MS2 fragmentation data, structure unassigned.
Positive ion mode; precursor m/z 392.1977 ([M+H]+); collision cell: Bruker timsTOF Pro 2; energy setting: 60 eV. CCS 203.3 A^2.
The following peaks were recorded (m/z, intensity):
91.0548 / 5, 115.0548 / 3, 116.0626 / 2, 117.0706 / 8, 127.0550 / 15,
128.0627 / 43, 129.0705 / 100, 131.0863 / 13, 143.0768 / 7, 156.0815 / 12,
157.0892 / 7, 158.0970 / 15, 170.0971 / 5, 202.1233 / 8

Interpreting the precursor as [M+H]+ gives M = 392.1977 - 1.0073, i.e. 391.1904 Da.
My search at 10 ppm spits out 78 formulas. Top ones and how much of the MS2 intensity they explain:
C16H25N9OS +0.4 ppm, 100%
C20H26FN3O4 -0.8 ppm, 97%
C21H30NO4P -2.1 ppm, 97%
C23H25N3O3 +2.1 ppm, 97%
C22H30ClNO3 -2.6 ppm, 97%
Fragment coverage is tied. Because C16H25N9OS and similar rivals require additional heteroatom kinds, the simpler C23H25N3O3 is chosen (+2.1 ppm; RDBE 13).
Key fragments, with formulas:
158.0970 C11H12N+, loss of C12H14N2O3
156.0815 C11H10N+, loss of C12H16N2O3
131.0863 C10H11+, loss of C13H15N3O3
129.0705 C10H9+, loss of C13H17N3O3
128.0627 C10H8+, loss of C13H18N3O3
127.0550 C10H7+, loss of C13H19N3O3
117.0706 C9H9+, loss of C14H17N3O3
Each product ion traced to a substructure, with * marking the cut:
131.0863 *CC1(*)CCc2ccccc21
129.0705 *CC1(*)CCc2ccccc21
128.0627 *CC1(*)CCc2ccccc21
127.0550 *CC1(*)CCc2ccccc21
Compound: CCOc1ccc(-c2noc(CN3CCOC4(CCc5ccccc54)C3)n2)cc1; Formula: C23H25N3O3
